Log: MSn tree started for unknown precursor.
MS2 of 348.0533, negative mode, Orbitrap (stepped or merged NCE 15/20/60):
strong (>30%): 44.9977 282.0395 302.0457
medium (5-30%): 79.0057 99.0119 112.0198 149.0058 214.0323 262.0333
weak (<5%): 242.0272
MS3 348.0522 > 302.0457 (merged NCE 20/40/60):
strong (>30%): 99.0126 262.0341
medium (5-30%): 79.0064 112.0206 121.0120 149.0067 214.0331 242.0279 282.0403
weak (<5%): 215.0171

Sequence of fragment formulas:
C14H13F3NO4S- -(CH2O2)-> C13H11F3NO2S-
Fragmented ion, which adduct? [M+HCOO]-. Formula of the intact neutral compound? C13H12F3NO2S. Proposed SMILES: c1(-c2ccco2)csc(CNC(=O)CCC(F)(F)F)c1.
